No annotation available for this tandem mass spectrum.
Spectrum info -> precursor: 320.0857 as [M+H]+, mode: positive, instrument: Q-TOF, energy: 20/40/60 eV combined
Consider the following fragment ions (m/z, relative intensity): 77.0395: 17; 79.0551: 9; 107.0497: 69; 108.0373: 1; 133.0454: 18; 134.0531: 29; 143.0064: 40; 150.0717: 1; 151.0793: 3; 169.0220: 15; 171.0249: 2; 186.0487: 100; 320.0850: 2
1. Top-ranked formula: C17H15ClFNO2
2. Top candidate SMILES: O=C(Cc1ccccc1O)NC1CC1c1ccc(Cl)c(F)c1
3. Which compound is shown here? N-[(1R,2S)-2-(4-chloro-3-fluorophenyl)cyclopropyl]-2-(2-hydroxyphenyl)acetamide
